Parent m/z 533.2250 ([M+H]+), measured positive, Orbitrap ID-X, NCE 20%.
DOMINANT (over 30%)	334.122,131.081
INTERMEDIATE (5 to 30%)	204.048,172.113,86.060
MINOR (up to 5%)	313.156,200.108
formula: C26H33FN4O5S
precursor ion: C26H34FN4O5S+
smiles: Cc1ncsc1-c1ccc(CNC(=O)C2CC(O)CN2C(=O)C(NC(=O)C2(F)CC2)C(C)(C)C)c(O)c1
